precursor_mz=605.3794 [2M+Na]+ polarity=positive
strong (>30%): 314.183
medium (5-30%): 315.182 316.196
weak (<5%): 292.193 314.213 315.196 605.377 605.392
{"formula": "C16H25N3O2", "precursor_ion": "C32H50N6NaO4+", "fragments": "314.183 C16H25N3NaO2+", "instrument": "Bruker timsTOF Pro 2", "collision_energy": "20 eV", "ccs": "249.1"}
